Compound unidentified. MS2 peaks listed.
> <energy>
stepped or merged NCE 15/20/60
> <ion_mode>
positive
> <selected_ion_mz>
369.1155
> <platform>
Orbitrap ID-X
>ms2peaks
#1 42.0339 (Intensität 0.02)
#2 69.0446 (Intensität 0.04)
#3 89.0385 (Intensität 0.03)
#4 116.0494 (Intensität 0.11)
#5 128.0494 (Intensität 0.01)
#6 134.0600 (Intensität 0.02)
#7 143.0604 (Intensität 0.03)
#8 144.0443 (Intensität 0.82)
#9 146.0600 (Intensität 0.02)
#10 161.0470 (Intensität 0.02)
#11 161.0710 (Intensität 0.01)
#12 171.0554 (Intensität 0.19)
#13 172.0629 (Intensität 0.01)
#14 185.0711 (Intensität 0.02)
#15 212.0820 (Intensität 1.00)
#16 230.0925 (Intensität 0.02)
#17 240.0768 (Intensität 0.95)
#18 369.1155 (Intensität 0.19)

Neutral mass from [M+H]+: 369.1155 - 1.0073 = 368.1082 Da.
Tolerance 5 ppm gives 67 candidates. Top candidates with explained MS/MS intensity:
C9H12F4N10O2 +0.4 ppm, 100%
C19H14F2N4O2 -0.7 ppm, 100%
C14H15ClF2N8 +1.6 ppm, 100%
No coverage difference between C19H14F2N4O2 and C9H12F4N10O2 was observed; formula = C19H14F2N4O2 (-0.7 ppm, RDBE 14).
Observed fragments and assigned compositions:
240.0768 C13H10N3O2+, loss of C6H5F2N
212.0820 C12H10N3O+, loss of C7H5F2NO
171.0554 C10H7N2O+, loss of C9H8F2N2O
116.0494 C8H6N+, loss of C11H9F2N3O2
Putative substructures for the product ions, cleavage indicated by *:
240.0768 *C(=O)Cn1c(-c2nnc(C)o2)cc2ccccc21
212.0820 *Cn1c(-c2nnc(C)o2)cc2ccccc21
171.0554 *NC(=O)Cn1c(*)cc2ccccc21
116.0494 *c1cc2ccccc2n1*
These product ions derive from Cc1nnc(-c2cc3ccccc3n2CC(=O)Nc2ccc(F)cc2F)o1, molecular formula C19H14F2N4O2.
